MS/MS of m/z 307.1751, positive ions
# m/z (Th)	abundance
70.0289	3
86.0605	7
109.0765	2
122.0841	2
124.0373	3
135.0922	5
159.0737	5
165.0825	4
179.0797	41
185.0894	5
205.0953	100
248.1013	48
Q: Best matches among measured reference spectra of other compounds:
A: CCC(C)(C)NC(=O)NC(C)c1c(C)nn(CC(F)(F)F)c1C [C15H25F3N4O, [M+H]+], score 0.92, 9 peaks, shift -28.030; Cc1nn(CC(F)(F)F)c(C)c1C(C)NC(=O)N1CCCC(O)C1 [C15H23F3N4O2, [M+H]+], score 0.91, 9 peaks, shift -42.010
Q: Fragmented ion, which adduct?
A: [M+H]+
Q: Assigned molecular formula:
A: C13H21F3N4O
Q: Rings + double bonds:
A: 4
Q: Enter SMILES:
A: CCN(C)C(=O)NC(C)c1c(C)nn(CC(F)(F)F)c1C
Q: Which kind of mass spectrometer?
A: Bruker timsTOF Pro 2
Q: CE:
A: 40 eV
